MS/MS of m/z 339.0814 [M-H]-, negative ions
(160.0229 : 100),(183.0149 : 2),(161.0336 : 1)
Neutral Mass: 340.0882
Candidate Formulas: C12H22Cl2N4OS (-1.4 ppm), C18H16N2O3S (+1.5 ppm), C9H16F4N2O7 (-2.0 ppm), C11H18F5O4P (+7.0 ppm), C8H17ClF4N6S (+7.9 ppm); 98 CHNOPSFCl formulas within 10 ppm
Formula: C18H16N2O3S
Fragments: 160.0229 C9H6NS-
Groups: amide, methoxy, benzene ring, thiazole
Smiles: COc1cc(NC(=O)c2cnc(-c3ccccc3)s2)cc(OC)c1
Instrument: Bruker timsTOF Pro 2
Collision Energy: 40 eV
Ccs: 187.9
